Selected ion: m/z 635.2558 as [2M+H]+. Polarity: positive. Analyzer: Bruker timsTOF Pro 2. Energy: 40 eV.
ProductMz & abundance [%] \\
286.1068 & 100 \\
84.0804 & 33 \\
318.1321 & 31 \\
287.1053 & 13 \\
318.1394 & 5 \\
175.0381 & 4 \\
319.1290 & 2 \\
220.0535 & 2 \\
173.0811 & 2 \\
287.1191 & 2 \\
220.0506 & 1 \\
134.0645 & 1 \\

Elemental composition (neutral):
C15H18F3NO3
Note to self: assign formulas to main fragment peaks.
84.0804 C5H10N+
Tentative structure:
COCC1CCC1NC(=O)Cc1cccc(OC(F)(F)F)c1
